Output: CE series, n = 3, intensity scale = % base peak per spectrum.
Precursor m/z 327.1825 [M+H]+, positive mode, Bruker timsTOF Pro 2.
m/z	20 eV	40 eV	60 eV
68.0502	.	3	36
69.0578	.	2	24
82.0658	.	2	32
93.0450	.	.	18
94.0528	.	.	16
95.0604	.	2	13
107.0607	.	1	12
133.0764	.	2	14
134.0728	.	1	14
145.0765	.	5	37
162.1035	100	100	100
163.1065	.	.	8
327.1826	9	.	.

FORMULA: C18H22N4O2
SMILES: O(C)c1ccc(C)cc1NC(=O)C1CCCN1Cc1ncccn1
